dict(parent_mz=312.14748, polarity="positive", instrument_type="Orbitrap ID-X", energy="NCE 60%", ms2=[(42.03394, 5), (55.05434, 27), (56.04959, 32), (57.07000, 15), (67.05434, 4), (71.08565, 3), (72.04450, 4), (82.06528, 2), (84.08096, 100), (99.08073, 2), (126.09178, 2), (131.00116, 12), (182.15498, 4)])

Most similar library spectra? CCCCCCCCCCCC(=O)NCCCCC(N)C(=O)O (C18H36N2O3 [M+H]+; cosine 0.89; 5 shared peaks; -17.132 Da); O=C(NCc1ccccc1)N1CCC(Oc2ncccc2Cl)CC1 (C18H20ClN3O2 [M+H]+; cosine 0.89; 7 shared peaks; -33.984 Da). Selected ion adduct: [M+H]+. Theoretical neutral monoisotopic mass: 311.1401. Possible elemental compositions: C15H22ClN3O2 (+0.5 ppm), C14H22N3O3P (+1.0 ppm), C11H23FN3O4P (-2.6 ppm), C10H23Cl2N7 (+3.2 ppm), C13H27ClNO3P (-4.8 ppm); 13 CHNOPSFCl formulas within 5 ppm. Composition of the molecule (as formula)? C15H22ClN3O2. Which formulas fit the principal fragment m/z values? 131.00116 C4H4ClN2O+; 84.08096 C5H10N+; 72.04450 C3H6NO+; 67.05434 C5H7+; 57.07000 C4H9+; 56.04959 C3H6N+; 55.05434 C4H7+; 42.03394 C2H4N+. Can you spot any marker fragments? 84.08096 = tetrahydropyridinium (piperidine type), 57.07000 = butyl cation. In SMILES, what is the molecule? CC(C)(C)CC(=O)N1CCC(Oc2ncc(Cl)cn2)CC1.
